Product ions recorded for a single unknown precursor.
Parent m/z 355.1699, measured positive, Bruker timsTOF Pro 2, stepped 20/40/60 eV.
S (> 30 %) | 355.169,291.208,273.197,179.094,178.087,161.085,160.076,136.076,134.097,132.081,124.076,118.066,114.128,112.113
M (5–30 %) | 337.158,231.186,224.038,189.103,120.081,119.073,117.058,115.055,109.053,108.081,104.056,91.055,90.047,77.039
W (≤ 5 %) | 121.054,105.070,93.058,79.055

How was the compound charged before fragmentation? [M+H]+
Empirical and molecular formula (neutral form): C17H26N2O4S
Which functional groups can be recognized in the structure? carboxylic acid; aniline nitrogen; sulfonamide; benzene ring; piperidine
Connectivity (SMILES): N1(S(=O)(=O)N(C)c2cccc(CCC(=O)O)c2)CCC(CC)CC1
Can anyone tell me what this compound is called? 3-(3-{[(4-ethylpiperidin-1-yl)sulfonyl](methyl)amino}phenyl)propanoic acid
